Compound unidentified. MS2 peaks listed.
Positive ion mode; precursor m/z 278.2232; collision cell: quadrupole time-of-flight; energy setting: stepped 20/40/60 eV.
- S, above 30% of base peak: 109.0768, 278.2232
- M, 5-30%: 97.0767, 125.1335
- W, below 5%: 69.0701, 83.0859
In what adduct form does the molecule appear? [M+H]+
Proposed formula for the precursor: C16H28N3O+
Propose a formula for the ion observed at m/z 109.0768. C6H9N2+
Neutral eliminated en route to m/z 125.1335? C7H11N3O
Formula: C16H27N3O
What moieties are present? amide; pyrazole
SMILES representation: Cc1cc(CNC(=O)C2(C)CCC(C)C2(C)C)n(C)n1
